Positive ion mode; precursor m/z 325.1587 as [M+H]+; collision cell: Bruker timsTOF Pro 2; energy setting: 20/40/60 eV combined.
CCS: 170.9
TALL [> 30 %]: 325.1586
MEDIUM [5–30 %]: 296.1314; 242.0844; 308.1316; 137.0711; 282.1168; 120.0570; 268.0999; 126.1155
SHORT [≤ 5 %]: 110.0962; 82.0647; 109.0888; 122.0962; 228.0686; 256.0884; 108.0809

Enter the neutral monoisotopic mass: 324.1508
Candidate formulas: C16H24N2O3S (+2.0 ppm), C13H23ClF2N4O (-4.4 ppm), C15H27Cl2FN2 (-6.5 ppm), C13H28N2O3S2 (-8.4 ppm); 40 CHNOPSFCl formulas within 10 ppm
What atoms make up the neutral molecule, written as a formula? C16H24N2O3S
Which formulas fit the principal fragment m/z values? 308.1316 C16H22NO3S+, 296.1314 C15H22NO3S+, 242.0844 C11H16NO3S+
Please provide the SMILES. CS(=O)(=O)c1cccc(OCCN2CCCC3CNCC32)c1
